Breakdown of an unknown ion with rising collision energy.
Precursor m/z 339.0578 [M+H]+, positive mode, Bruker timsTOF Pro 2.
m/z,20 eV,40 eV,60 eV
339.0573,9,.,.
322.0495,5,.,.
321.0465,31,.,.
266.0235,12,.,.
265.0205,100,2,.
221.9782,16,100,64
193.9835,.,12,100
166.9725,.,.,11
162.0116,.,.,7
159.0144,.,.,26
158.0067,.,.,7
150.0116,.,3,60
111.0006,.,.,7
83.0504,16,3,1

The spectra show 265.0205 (C12H10ClN2OS+) as the strongest signal at low energy, with 193.9835 (C9H5ClNS+) taking its place at high energy.
formula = C15H15ClN2O3S
smiles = CC(NC(=O)c1csc(-c2ccc(Cl)cc2)n1)C(C)C(=O)O
